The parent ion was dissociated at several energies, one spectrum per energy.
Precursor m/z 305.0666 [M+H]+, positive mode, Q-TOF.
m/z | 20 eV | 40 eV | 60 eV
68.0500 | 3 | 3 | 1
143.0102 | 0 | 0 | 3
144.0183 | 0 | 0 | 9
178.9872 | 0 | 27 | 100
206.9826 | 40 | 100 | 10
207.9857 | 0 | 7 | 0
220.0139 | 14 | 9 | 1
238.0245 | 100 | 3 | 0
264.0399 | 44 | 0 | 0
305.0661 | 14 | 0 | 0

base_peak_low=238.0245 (C9H8ClF3NO+); base_peak_high=178.9872 (C7H3ClF3+)
Q: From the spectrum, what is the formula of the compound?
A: C13H12ClF3N2O
Q: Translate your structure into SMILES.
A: CC(CC#N)N(C)C(=O)c1cc(Cl)cc(C(F)(F)F)c1
Q: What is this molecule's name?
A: 3-chloro-N-(1-cyanopropan-2-yl)-N-methyl-5-(trifluoromethyl)benzamide
